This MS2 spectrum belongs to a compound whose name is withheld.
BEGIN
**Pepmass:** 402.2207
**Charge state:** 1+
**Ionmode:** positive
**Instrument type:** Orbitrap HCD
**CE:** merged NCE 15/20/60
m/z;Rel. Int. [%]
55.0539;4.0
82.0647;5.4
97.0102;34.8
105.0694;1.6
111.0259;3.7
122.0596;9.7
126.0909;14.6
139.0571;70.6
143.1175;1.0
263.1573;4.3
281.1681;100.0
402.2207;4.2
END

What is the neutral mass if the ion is [M+H]+? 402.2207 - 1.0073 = 401.2134 Da.
Of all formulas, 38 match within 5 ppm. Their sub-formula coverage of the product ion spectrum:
C22H31N3O2S -0.7 ppm, 100%
C15H28FN9OS +3.2 ppm, 100%
C19H32FN3O3S -3.5 ppm, 100%
Coverage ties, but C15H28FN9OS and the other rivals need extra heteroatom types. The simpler C22H31N3O2S is right (-0.7 ppm; RDBE 9).
Working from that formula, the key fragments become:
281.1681 C15H25N2OS+, loss of C7H7NO
139.0571 C8H11S+, loss of C14H21N3O2
126.0909 C7H12NO+, loss of C15H20N2OS
122.0596 C7H8NO+, loss of C15H24N2OS
97.0102 C5H5S+, loss of C17H27N3O2
Q: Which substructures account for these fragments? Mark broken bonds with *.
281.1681 *N1CCC(CC(=O)NC(c2cccs2)C(C)C)CC1
139.0571 *C(c1cccs1)C(C)C
122.0596 *C(=O)c1[nH]c(C)cc1C
97.0102 *C(*)c1cccs1
Compound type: N-acylpiperidines
The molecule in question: 2-[1-(3,5-DIMETHYL-1H-PYRROLE-2-CARBONYL)PIPERIDIN-4-YL]-N-[2-METHYL-1-(THIOPHEN-2-YL)PROPYL]ACETAMIDE (C22H31N3O2S), SMILES Cc1cc(C)c(C(=O)N2CCC(CC(=O)NC(c3cccs3)C(C)C)CC2)[nH]1.
